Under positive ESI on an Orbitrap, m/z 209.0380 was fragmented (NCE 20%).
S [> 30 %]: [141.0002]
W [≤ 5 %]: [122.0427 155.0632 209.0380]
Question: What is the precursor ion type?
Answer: [M+H]+
Question: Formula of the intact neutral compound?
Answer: C9H8N2O2S
Question: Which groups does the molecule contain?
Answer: carboxylic acid, thiophene, pyrazole
Question: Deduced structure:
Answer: O=C(O)c1cc(Cn2cccn2)cs1
